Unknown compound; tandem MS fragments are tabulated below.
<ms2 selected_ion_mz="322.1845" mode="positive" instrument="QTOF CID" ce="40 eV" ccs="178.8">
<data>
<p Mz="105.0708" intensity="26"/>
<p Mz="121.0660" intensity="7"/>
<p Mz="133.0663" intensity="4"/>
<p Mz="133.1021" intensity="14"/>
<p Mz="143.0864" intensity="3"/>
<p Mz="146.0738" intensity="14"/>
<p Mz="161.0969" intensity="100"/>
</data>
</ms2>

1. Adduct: [M+H]+
2. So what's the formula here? C18H27NO2S
3. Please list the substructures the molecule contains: secondary amine, thioether, benzene ring
4. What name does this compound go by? 8-methyl-N-{[4-(methylsulfanyl)oxan-4-yl]methyl}-2,3,4,5-tetrahydro-1-benzoxepin-5-amine
5. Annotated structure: CSC1(CNC2CCCOc3cc(C)ccc32)CCOCC1
